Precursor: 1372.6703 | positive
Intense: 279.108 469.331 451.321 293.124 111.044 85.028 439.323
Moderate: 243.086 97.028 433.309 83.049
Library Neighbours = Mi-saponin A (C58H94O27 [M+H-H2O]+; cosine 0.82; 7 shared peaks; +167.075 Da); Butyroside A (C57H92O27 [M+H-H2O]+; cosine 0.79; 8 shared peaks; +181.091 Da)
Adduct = [M+NH4]+
Formula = C63H102O31
Fragments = 293.124 C12H21O8+; 279.108 C11H19O8+; 111.044 C6H7O2+
Class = Terpene glycosides
Np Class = Terpenoids; Triterpenoids
Smiles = CC1OC(OC2C(O)COC(OC3C(C)OC(OC4C(OC(=O)C56CCC(C)(C)CC5C5=CCC7C8(C)CC(O)C(OC9OC(CO)C(O)C(O)C9O)C(C)(CO)C8C(O)CC7(C)C5(C)CC6)OCC(O)C4O)C(O)C3OC3OCC(O)(CO)C3O)C2O)C(O)C(O)C1O
Name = Mi-saponin B
Main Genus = Madhuca
Instrument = Orbitrap ID-X
Collision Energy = merged NCE 15/20/60
